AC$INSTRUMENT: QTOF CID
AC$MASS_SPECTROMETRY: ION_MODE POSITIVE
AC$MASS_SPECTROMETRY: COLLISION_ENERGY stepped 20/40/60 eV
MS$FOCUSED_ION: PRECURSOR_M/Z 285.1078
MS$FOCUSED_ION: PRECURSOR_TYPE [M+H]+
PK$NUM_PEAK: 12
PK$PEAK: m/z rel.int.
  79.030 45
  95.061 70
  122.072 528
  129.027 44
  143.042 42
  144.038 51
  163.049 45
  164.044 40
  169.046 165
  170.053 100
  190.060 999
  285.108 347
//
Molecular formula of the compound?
C11H11F3N6
Elucidated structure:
FC(F)(F)c1ccnc(NCCNc2cnccn2)n1
